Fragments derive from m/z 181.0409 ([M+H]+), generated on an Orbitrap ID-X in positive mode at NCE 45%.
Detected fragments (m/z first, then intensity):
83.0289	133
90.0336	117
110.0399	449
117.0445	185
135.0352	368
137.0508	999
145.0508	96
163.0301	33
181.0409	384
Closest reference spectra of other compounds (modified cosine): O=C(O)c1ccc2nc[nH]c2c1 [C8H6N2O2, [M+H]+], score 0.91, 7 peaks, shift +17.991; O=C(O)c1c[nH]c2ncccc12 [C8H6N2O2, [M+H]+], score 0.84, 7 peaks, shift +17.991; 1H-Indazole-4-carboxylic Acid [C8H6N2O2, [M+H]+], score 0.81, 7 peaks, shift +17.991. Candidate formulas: C8H5FN2O2 (+0.7 ppm), C9H9O2P (-2.2 ppm), C10H9ClO (-3.2 ppm). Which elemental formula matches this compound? C8H5FN2O2. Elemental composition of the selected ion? C8H6FN2O2+. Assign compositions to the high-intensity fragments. 137.0508 C7H6FN2+; 135.0352 C7H4FN2+; 117.0445 C7H5N2+. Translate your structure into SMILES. O=C(O)c1cc2nc[nH]c2cc1F.
